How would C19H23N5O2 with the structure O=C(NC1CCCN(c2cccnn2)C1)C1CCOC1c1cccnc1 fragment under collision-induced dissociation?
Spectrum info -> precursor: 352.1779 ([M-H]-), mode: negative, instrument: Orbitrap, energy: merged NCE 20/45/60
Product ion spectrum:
352.177:100 C19H22N5O2-
120.045:28 C7H6NO-
118.065:14 C8H8N-
245.139:12 C13H17N4O-
41.998:12 CNO-
84.045:12 C4H6NO-
94.040:10 C4H4N3-
324.146:7 C17H18N5O2-
